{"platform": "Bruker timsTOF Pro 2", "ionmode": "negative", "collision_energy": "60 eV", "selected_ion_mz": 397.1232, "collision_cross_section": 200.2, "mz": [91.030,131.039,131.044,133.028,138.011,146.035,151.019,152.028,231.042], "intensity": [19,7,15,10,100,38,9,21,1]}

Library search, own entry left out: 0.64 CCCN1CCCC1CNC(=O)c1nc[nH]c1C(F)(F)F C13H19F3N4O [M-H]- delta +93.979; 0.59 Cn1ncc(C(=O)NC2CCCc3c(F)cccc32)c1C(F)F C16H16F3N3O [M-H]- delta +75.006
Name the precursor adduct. [M-H]-
Which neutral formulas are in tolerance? C18H21ClF2N4O2 (-4.1 ppm), C25H14N6 (+6.2 ppm), C11H17F3N8O5 (+7.7 ppm); 163 CHNOPSFCl formulas within 10 ppm
Give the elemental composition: C18H21ClF2N4O2
Fragment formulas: 146.035 C7H4N3O-; 138.011 C5HFN3O-; 91.030 C5H3N2-
What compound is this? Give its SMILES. Cn1ncc(C(=O)NCC(c2ccccc2Cl)N2CCOCC2)c1C(F)F
